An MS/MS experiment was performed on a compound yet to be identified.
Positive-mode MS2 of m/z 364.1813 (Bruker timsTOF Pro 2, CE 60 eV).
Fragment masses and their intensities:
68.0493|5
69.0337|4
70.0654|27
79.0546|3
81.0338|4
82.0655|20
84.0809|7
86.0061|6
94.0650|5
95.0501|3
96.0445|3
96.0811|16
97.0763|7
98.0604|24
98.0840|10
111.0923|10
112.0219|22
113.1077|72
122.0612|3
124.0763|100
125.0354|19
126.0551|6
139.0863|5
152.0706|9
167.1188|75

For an [M+H]+ ion, the uncharged species has mass 364.1813 - 1.0073 = 363.1740 Da.
Taking C17H25N5O2S from the 54 candidates at 10 ppm (+3.1 ppm error, RDBE 8).
Annotated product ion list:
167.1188 C9H15N2O+, loss of C8H11N3OS
124.0763 C7H10NO+, loss of C10H16N4OS
113.1077 C6H13N2+, loss of C11H13N3O2S
98.0604 C5H8NO+, loss of C12H18N4OS
70.0654 C4H8N+, loss of C13H18N4O2S
For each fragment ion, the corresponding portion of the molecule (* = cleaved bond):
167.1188 *CCC(=O)N1CCN(C(*)C)CC1
113.1077 *C(C)N1CCN(*)CC1
Correct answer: CC(C)c1noc(CCC(=O)N2CCN(C(C)c3nccs3)CC2)n1 with formula C17H25N5O2S
